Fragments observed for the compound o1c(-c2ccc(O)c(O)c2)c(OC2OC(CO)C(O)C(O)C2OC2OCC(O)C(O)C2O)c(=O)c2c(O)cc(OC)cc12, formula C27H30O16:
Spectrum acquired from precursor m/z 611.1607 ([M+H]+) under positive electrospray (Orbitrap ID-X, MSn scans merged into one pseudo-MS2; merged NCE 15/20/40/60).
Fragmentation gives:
# mz rel_int
123.0441 0.11
124.0156 0.03
137.0234 0.05
167.0341 0.09
179.0340 0.03
228.0421 0.03
243.0654 0.06
271.0603 0.04
274.0474 0.08
302.0424 0.04
317.0658 1.00
479.1183 0.03
